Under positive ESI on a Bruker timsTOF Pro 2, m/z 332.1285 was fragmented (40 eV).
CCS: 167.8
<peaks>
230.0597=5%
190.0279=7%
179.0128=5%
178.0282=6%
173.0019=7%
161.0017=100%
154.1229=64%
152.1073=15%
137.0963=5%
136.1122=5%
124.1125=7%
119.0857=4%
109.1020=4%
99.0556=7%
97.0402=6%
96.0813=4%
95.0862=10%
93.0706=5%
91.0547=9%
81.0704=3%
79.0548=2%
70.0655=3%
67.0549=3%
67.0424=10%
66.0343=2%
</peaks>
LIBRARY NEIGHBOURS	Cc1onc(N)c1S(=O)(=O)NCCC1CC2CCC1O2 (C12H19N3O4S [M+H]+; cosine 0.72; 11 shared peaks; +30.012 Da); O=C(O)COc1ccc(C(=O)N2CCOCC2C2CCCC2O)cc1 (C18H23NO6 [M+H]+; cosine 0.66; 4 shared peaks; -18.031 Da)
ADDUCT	[M+H]+
FORMULA	C13H21N3O5S
PRECURSOR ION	C13H22N3O5S+
FRAGMENTS	161.0017 C4H5N2O3S+, 154.1229 C9H16NO+, 152.1073 C9H14NO+, 95.0862 C7H11+, 67.0424 C4H5N+
SMILES	Cc1onc(N)c1S(=O)(=O)N1CCCCC1CCCC(=O)O
NAME	4-{1-[(3-amino-5-methyl-1,2-oxazol-4-yl)sulfonyl]piperidin-2-yl}butanoic acid
